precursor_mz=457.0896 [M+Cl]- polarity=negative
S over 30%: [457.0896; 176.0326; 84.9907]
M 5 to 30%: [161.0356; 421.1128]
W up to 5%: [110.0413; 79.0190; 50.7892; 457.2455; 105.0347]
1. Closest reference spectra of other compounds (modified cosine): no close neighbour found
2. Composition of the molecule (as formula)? C19H17F3N4O4
3. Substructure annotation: urea, benzene ring, furan, trifluoromethyl
4. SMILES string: O=C(NCCCn1nc(-c2ccco2)ccc1=O)Nc1ccc(OC(F)(F)F)cc1
5. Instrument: Orbitrap ID-X, MSn scans merged into one pseudo-MS2
6. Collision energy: NCE 15/20/40/60 merged
